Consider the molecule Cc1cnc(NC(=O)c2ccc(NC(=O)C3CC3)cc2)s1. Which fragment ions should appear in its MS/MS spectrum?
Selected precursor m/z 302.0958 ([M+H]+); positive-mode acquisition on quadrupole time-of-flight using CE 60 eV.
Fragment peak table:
HIGH (above 30% of base peak) at m/z 120.045 [C7H6NO+], 92.050 [C6H6N+].
MID (5-30%) at m/z 65.039, 69.033 [C4H5O+].
LOW (below 5%) at m/z 121.029.
CCS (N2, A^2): 176.3
